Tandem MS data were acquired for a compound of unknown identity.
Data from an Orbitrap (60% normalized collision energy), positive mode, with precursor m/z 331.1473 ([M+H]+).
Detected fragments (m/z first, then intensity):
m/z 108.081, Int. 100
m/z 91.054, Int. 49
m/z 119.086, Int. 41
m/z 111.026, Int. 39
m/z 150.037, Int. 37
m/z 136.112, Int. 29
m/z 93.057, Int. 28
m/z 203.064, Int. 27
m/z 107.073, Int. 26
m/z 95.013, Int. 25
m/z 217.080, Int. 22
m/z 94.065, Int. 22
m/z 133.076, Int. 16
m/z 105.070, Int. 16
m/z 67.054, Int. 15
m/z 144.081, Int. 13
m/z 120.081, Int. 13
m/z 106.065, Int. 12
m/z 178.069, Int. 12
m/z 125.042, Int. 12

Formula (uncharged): C18H22N2O2S
Based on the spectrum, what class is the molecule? Benzene and substituted derivatives / Aniline and substituted anilines
Functional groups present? lactone; aniline nitrogen; benzene ring; thiazole
Enter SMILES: Cc1ccc(Nc2nc(C3(C)CC(CCC)C(=O)O3)cs2)cc1
